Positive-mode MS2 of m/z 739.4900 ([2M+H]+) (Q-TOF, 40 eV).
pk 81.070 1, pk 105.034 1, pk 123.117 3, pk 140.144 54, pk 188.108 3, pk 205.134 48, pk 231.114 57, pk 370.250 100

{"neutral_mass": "369.2416", "formula": "C22H31N3O2", "fragments": "370.250 C22H32N3O2+, 231.114 C13H15N2O2+, 140.144 C9H18N+", "smiles": "O=C(NC1CCN(C(=O)c2ccccc2)CC1)NC1CC1C1CCCCC1"}
